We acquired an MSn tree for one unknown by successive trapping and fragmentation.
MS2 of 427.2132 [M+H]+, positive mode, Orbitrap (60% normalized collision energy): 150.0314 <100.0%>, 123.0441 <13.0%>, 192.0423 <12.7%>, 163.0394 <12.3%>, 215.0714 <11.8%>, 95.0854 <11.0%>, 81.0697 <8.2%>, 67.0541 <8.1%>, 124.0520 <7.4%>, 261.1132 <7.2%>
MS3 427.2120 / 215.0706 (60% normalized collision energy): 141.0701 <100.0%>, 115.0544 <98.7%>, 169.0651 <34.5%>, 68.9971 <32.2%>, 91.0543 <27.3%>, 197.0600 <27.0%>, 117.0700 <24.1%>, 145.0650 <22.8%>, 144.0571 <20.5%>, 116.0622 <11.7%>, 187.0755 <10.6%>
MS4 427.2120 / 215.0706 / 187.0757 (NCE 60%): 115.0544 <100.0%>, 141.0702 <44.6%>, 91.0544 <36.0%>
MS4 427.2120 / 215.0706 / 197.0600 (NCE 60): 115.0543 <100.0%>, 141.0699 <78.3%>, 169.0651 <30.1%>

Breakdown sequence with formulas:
C25H31O6+, minus C12H20O3 gives C13H11O3+, minus CO gives C12H11O2+
C25H31O6+, minus C12H20O3 gives C13H11O3+, minus H2O gives C13H9O2+
State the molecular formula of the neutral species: C25H30O6
What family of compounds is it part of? Phenylpropanoids and polyketides / Isocoumarins and derivatives
Which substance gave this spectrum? 8-(2,4-dihydroxy-6-pentylphenoxy)-6-hydroxy-3-pentyl-1H-isochromen-1-one
Proposed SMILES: CCCCCc1cc2cc(O)cc(Oc3c(O)cc(O)cc3CCCCC)c2c(=O)o1
